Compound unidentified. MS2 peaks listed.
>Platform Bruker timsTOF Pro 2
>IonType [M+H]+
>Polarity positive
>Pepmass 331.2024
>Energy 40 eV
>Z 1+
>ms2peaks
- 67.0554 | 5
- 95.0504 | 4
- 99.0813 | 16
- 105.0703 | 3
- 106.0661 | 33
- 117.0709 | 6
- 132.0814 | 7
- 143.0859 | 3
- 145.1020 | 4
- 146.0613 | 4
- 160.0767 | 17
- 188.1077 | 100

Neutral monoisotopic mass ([M+H]+): 331.2024 - 1.0073 = 330.1951 Da
The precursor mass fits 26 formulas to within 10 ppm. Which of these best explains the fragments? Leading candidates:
C10H28FN6O3P +2.0 ppm, 73%
C19H26N2O3 +2.4 ppm, 100%
C9H24F2N8O3 +3.6 ppm, 71%
C17H23FN6 -5.1 ppm, 79%
C14H24F2N6O -8.6 ppm, 40%
Evidence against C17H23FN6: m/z 160.0767 is matched only by C10H10NO+ from C19H26N2O3.
Most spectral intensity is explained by C19H26N2O3; it sits at +2.4 ppm with RDBE 8.
Fragment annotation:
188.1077 C12H14NO+, loss of C7H13NO2
160.0767 C10H10NO+, loss of C9H17NO2
146.0613 C9H8NO+, loss of C10H19NO2
132.0814 C9H10N+, loss of C10H17NO3
106.0661 C7H8N+, loss of C12H19NO3
99.0813 C6H11O+, loss of C13H16N2O2
95.0504 C6H7O+, loss of C13H20N2O2
67.0554 C5H7+, loss of C14H20N2O3
Fragment-to-structure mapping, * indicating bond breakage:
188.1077 *Cc1cccc(NC(=O)C2CCC2)c1
99.0813 *C1(COC)CCC1
95.0504 *CC1(C(*)=O)CCC1
67.0554 *CC1(*)CCC1
In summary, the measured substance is COCC1(C(=O)NCc2cccc(NC(=O)C3CCC3)c2)CCC1, of composition C19H26N2O3.
